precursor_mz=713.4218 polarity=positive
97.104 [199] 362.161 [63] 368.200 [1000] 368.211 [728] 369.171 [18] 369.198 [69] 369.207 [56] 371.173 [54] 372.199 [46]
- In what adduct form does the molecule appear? [2M+Na]+
- Empirical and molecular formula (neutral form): C18H27N5O2
- Which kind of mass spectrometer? Bruker timsTOF Pro 2
- CE: stepped 20/40/60 eV
